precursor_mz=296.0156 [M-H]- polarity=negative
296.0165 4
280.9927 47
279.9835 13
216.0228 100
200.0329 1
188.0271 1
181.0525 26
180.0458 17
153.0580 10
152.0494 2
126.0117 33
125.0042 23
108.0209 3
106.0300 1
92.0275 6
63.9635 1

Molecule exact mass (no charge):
297.0226
Formula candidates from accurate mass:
C13H12ClNO3S (+0.8 ppm), C10H11Cl2F2N3O (-6.2 ppm), C9H14Cl2N3O2P (+9.5 ppm); 60 CHNOPSFCl formulas within 10 ppm
Give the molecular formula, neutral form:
C13H12ClNO3S
Parent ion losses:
CH3 (a methyl radical) to 280.9927
List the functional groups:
methoxy, aniline nitrogen, sulfonamide, benzene ring, aryl chloride
Give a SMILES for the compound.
COc1cccc(S(=O)(=O)Nc2cccc(Cl)c2)c1
Instrument:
Bruker timsTOF Pro 2
Which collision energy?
40 eV
CCS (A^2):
163.4
